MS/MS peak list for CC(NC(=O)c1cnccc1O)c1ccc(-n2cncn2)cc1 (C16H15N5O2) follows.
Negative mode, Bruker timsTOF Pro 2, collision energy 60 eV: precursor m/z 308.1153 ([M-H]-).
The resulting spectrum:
mz <- c(90.035, 93.022, 94.030, 117.046, 119.026, 120.046, 121.017, 144.056, 171.068, 220.053, 238.062, 239.069)
intensity <- c(7, 92, 100, 98, 6, 3, 10, 45, 14, 4, 7, 13)
CCS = 178.5
